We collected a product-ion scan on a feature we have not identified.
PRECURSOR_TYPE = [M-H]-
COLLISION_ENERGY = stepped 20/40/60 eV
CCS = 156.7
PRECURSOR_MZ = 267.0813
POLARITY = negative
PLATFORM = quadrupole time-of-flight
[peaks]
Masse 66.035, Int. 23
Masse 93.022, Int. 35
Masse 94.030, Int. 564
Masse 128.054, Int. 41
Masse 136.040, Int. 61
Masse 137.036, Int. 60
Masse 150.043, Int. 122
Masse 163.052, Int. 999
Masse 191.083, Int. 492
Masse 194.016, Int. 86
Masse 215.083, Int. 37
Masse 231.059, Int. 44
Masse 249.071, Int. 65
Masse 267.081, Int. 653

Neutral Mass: 268.0882
Precursor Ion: C12H15N2O3S-
Fragments: 194.016 C8H6N2O2S-, 191.083 C10H11N2O2-, 163.052 C8H7N2O2-, 150.043 C7H6N2O2-, 94.030 C5H4NO-
Formula: C12H16N2O3S
Rdbe: 6
Groups: amide; phenol; pyridine
Smiles: CC1CN(C(=O)c2ncccc2O)CCS(=O)C1
